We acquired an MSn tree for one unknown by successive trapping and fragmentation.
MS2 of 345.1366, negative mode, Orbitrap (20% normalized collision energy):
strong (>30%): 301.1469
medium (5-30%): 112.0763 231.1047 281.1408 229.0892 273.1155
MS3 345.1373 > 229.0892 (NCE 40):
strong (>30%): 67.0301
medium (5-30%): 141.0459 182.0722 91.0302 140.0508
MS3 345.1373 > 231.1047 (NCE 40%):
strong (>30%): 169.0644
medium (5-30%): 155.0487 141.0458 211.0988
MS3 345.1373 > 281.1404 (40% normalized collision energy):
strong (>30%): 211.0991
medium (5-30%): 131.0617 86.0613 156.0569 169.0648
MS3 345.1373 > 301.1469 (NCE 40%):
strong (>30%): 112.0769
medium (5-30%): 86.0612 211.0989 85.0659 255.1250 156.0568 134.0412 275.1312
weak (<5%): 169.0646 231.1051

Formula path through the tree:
C17H18FN4O3- -(C5H8O3)-> C12H10FN4-
C17H18FN4O3- -(C5H6O3)-> C12H12FN4-
C17H18FN4O3- -(CHFO2)-> C16H17N4O-
C17H18FN4O3- -(CO2)-> C16H18FN4O-
{"adduct": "[M-H]-", "formula": "C17H19FN4O3", "smiles": "CC(C)(C(=O)O)C(=O)N1CCn2c(Cc3ccccc3F)nnc2C1"}
